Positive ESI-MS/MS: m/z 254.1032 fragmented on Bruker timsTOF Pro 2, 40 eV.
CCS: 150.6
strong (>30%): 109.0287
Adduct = [M+H]+
Formula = C12H15NO5
Fragments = 109.0287 C6H5O2+
Smiles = Cc1occc1C(=O)N1CCOC(CC(=O)O)C1
